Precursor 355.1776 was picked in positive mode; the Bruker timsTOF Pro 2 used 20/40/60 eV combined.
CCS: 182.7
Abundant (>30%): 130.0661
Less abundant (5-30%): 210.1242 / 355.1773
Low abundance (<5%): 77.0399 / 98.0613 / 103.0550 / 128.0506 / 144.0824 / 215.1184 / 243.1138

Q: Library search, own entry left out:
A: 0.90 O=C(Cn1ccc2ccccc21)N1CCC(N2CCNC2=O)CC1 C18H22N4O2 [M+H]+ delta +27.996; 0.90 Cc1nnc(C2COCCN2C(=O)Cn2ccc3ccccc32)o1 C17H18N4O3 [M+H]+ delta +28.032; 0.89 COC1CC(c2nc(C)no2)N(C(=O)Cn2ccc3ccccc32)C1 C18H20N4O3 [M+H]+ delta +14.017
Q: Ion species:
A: [M+H]+
Q: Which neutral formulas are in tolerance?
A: C19H22N4O3 (+3.2 ppm), C14H22F4N4O2 (+6.9 ppm), C19H25ClF2N2 (+8.2 ppm); 51 CHNOPSFCl formulas within 10 ppm
Q: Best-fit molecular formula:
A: C19H22N4O3
Q: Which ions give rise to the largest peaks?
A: 243.1138 C14H15N2O2+, 210.1242 C10H16N3O2+, 130.0661 C9H8N+
Q: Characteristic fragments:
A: 77.0399 = phenyl
Q: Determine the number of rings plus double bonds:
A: 11
Q: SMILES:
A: CC(C)c1nnc(C2COCCN2C(=O)Cn2ccc3ccccc32)o1
